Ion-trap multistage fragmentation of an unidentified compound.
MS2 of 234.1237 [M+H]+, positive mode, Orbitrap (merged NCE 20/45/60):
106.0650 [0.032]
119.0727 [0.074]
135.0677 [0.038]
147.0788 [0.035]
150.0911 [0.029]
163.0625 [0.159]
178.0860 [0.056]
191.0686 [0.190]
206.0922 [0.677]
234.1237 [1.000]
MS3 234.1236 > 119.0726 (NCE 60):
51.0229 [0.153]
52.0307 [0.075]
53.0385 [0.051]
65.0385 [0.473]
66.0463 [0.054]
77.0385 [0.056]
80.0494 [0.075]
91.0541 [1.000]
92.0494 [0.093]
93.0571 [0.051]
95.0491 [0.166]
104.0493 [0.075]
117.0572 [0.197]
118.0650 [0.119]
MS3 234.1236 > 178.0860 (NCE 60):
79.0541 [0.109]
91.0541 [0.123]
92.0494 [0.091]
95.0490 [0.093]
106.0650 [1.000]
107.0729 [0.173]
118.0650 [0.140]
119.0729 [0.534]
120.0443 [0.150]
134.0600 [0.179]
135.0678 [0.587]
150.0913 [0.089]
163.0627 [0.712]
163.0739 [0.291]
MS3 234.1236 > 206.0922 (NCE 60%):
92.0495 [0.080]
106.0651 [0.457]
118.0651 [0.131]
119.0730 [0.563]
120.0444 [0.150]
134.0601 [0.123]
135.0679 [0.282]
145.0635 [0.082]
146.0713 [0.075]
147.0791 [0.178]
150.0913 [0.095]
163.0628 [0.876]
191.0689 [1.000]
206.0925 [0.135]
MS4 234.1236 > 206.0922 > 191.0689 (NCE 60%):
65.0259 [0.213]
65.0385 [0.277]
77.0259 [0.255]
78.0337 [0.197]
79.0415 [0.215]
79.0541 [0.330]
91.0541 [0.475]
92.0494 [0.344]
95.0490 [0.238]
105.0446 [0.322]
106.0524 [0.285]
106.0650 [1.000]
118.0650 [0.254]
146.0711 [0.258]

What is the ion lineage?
C12H16N3O2+ -(C2H4N2)-> C10H12NO2+
C12H16N3O2+ -(C2H4)-> C10H12N3O2+ -(CH3)-> C9H9N3O2+
formula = C12H15N3O2
smiles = CCc1cc(C(=O)O)c2c(C)nn(CC)c2n1
